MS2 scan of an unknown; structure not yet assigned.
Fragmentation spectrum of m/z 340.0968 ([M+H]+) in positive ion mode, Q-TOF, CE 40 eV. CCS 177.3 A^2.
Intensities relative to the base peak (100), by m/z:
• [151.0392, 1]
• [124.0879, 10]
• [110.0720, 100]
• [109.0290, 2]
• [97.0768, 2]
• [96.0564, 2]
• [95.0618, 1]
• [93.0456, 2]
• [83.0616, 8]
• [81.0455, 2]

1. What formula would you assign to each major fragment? 124.0879 C6H10N3+, 110.0720 C5H8N3+, 83.0616 C4H7N2+
2. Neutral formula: C14H17N3O5S
3. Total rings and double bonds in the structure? 8
4. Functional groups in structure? carboxylic acid, aniline nitrogen, sulfonamide, benzene ring, pyrazole
5. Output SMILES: CCN(c1cnn(C)c1)S(=O)(=O)c1ccc(OCC(=O)O)cc1
